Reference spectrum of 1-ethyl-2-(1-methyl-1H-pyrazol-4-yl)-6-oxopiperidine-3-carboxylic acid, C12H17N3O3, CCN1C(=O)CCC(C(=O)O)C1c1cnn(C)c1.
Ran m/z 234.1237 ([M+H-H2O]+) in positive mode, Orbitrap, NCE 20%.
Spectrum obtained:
121.0758   18 [C7H9N2+];
135.0552   6 [C7H7N2O+];
138.1024   8 [C7H12N3+];
147.0551   23 [C8H7N2O+];
149.0709   20 [C8H9N2O+];
161.0712   6 [C9H9N2O+];
163.0866   9 [C9H11N2O+];
164.1176   3 [C9H14N3+];
167.0809   3 [C8H11N2O2+];
189.0659   55 [C10H9N2O2+];
192.1132   86 [C10H14N3O+];
206.1290   60 [C11H16N3O+];
234.1238   100 [C12H16N3O2+]
